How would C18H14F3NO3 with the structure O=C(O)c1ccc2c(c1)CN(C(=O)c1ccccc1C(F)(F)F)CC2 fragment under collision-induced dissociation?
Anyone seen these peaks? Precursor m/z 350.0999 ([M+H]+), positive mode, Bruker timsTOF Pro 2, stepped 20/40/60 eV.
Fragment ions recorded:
|mz|Int. (%)|ion|
|---|---|---|
|91.0547|17|C7H7+|
|115.0545|48|C9H7+|
|117.0702|41|C9H9+|
|130.0292|24|C8H4NO+|
|182.0415|18|C9H6F2NO+|
|246.0916|16|C17H12NO+|
|330.0937|100|C18H14F2NO3+|
|350.0999|62|C18H15F3NO3+|
